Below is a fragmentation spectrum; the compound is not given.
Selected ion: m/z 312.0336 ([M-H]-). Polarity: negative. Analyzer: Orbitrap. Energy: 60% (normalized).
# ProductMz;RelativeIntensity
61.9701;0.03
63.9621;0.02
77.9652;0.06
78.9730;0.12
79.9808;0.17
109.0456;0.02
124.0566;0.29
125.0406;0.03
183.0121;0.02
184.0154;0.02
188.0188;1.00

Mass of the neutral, [M-H]- basis: 312.0336 + 1.0073 = 313.0409 Da
Note: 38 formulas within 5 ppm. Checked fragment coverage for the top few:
C13H12FNO5S -3.7 ppm, 100%
C11H11F4NO3S +4.2 ppm, 100%
C9H8FN7O3S +4.9 ppm, 100%
Tie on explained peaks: C13H12FNO5S vs C11H11F4NO3S. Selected C13H12FNO5S at -3.7 ppm, RDBE 8.
How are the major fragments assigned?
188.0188 C7H7FNO2S-, loss of C6H4O3
79.9808 H2NO2S-, loss of C13H9FO3
78.9730 HNO2S-, loss of C13H10FO3
77.9652 NO2S-, loss of C13H11FO3
Explained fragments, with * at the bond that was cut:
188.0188 *NS(=O)(=O)c1ccc(F)cc1C
79.9808 *NS(*)(=O)=O
78.9730 *NS(*)(=O)=O
77.9652 *NS(*)(=O)=O
We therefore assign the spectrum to Cc1cc(F)ccc1S(=O)(=O)NCc1ccc(C(=O)O)o1, a compound of formula C13H12FNO5S.
